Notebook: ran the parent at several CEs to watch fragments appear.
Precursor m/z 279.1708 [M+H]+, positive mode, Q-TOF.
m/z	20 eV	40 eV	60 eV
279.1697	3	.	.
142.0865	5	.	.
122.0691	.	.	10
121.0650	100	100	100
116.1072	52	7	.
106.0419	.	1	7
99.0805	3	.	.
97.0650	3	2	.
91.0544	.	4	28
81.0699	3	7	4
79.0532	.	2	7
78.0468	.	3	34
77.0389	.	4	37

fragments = 121.0650 C8H9O+; 116.1072 C6H14NO+; 91.0544 C7H7+; 78.0468 C6H6+; 77.0389 C6H5+
formula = C15H22N2O3
smiles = COc1ccc(CNC(=O)NCCC2CCCO2)cc1
